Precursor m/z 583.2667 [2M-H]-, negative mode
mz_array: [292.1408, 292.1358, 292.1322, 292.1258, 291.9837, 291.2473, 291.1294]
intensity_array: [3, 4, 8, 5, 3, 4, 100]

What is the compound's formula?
C14H20N4OS
Instrument:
Bruker timsTOF Pro 2
Energy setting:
20 eV
Collision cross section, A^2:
238.0
